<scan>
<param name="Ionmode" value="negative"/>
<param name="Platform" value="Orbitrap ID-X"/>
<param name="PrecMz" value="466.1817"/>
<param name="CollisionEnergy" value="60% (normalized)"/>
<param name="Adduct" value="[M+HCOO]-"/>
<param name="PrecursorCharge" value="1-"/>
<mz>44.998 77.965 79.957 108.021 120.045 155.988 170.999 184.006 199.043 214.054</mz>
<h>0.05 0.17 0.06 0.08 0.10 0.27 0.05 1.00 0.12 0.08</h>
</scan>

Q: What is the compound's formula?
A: C21H28FN3O3S
Q: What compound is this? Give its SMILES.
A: CCCOc1ccc(S(=O)(=O)NCCN2CCN(c3ccc(F)cc3)CC2)cc1
